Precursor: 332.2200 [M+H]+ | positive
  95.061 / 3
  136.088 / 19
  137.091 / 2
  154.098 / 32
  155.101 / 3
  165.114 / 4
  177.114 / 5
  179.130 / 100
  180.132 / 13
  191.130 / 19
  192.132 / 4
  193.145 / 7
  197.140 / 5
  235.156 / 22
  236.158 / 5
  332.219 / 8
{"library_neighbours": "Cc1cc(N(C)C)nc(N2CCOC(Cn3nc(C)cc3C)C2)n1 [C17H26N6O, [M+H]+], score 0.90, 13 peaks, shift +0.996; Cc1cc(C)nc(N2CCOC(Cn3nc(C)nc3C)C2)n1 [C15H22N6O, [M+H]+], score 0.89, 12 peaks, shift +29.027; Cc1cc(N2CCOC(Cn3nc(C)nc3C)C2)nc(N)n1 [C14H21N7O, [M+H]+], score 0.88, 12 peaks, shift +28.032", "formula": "C16H25N7O", "fragments": "235.156 C12H19N4O+, 191.130 C10H15N4+, 179.130 C9H15N4+, 154.098 C7H12N3O+, 136.088 C7H10N3+", "groups": "morpholine, pyrimidine", "smiles": "n1c(N(C)C)cc(C)nc1N1CCOC(Cn2nc(C)nc2C)C1", "name": "2-{2-[(3,5-dimethyl-1H-1,2,4-triazol-1-yl)methyl]morpholin-4-yl}-N,N,6-trimethylpyrimidin-4-amine", "instrument": "Bruker timsTOF Pro 2", "collision_energy": "40 eV", "ccs": "177.0"}
